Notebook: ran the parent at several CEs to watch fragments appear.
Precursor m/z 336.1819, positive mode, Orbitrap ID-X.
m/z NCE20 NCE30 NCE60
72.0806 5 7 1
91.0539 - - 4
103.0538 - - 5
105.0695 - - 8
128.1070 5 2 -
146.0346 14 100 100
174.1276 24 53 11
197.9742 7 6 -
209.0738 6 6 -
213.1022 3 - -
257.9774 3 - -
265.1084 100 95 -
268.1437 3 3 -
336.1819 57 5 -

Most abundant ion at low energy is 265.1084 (C15H13N4O+); at high energy it is 146.0346 (C7H4N3O+).
Q: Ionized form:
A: [M+H]+
Q: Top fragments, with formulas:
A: 265.1084 C15H13N4O+, 174.1276 C12H16N+, 146.0346 C7H4N3O+
Q: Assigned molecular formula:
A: C19H21N5O
Q: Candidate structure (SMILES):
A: O=C(NC(CN1CCCC1)c1ccccc1)c1cnn2ccncc12
